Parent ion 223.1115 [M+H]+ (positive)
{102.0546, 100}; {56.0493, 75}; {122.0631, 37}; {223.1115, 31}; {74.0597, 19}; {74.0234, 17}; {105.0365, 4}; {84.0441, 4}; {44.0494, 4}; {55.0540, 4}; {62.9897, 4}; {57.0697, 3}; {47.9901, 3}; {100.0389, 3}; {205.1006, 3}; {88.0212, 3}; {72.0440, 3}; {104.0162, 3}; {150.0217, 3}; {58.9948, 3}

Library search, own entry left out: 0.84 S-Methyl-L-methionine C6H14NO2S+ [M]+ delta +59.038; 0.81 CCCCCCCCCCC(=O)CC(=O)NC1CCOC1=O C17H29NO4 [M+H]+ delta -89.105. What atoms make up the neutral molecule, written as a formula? C8H18N2O3S. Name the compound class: Organic acids and derivatives > Carboxylic acids and derivatives > Amino acids, peptides, and analogues. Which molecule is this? l-buthionine sulfoximine. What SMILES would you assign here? CCCCS(=N)(=O)CCC(N)C(=O)O. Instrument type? Orbitrap ID-X. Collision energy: NCE 15/20/60 merged.
